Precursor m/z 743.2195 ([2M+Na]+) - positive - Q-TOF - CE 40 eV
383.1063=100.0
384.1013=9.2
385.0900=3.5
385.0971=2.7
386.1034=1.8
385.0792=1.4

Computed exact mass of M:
360.1155
Molecular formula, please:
C15H21FN2O5S
Any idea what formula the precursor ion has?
C30H42F2N4NaO10S2+
